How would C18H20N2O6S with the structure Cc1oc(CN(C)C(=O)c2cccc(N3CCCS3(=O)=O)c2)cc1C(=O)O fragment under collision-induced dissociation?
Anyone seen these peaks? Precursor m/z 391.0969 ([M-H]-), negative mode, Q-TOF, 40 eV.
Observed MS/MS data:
63.9622 <0.08> [O2S-] / 90.9856 <1.00> [C2H3O2S-] / 93.0341 <0.13> [C6H5O-] / 161.0718 <0.34> [C9H9N2O-] / 168.0458 <0.10> / 182.0603 <0.12> / 189.1036 <0.08> [C11H13N2O-] / 201.0684 <0.06> / 214.0739 <0.10> / 229.0987 <0.09> [C13H13N2O2-] / 235.0879 <0.20> [C15H11N2O-] / 253.0657 <0.13> [C11H13N2O3S-] / 253.0972 <0.06> [C15H13N2O2-] / 255.1134 <0.06> [C15H15N2O2-] / 283.1462 <0.09> [C17H19N2O2-] / 347.1074 <0.18> [C17H19N2O4S-]
Ion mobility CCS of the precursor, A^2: 187.0
